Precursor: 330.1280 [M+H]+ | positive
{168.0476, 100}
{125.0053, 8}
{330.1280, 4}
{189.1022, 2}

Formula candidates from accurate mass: C25H15N (+0.8 ppm), C17H19N3O2S (+2.8 ppm), C15H21FNO4P (+4.6 ppm); 27 CHNOPSFCl formulas within 5 ppm. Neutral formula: C17H19N3O2S. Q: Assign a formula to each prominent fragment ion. 168.0476 C8H10NOS+, 125.0053 C6H5OS+. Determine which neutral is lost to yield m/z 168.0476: C9H10N2O. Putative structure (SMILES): Cc1csc(C(=O)NCCn2nc(C)c(-c3ccco3)c2C)c1. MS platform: Orbitrap ID-X. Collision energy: 30% (normalized).
